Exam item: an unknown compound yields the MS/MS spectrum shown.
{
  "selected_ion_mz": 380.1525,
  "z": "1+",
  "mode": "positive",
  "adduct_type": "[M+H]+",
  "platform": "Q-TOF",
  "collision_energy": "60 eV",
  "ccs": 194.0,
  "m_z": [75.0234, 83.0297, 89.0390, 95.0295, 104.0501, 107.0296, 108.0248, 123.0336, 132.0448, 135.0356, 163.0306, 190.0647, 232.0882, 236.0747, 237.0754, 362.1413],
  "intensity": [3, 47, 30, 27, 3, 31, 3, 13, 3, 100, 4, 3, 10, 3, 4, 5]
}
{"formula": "C20H18FN5O2", "name": "1-(2-fluorophenyl)-N-(3-oxo-2,3-dihydro-1H-isoindol-4-yl)-5-propyl-1H-1,2,4-triazole-3-carboxamide", "smiles": "CCCc1nc(C(=O)Nc2cccc3c2C(=O)NC3)nn1-c1ccccc1F"}
